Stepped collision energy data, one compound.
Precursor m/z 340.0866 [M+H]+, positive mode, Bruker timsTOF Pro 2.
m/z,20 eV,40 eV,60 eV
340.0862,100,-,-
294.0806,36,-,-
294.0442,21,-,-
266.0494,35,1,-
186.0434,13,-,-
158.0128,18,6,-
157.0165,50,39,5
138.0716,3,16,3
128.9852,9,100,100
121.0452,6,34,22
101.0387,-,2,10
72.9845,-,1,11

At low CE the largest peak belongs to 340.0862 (C15H16ClFN3O3+); by high CE, 128.9852 (C4H2ClN2O+) is largest.
{"formula": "C15H15ClFN3O3", "smiles": "Clc1cnn(CC)c1C(=O)NCC(C(=O)O)c1ccc(F)cc1"}
